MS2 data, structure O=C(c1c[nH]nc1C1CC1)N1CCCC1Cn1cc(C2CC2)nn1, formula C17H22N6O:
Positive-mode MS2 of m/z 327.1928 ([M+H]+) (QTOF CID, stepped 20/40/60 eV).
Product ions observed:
218.1298 100%, 135.0560 16%, 107.0611 9%, 80.0502 7%, 84.0815 6%
